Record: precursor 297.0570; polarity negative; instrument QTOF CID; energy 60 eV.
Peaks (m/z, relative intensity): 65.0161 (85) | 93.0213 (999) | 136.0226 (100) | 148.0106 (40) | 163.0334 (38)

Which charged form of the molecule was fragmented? [M-H]-. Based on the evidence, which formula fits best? C13H10N6OS. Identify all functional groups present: amide, nitrile, benzene ring, thiazole. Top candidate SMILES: Cc1ccc2nc(NC(=O)Cn3cnc(C#N)n3)sc2c1.
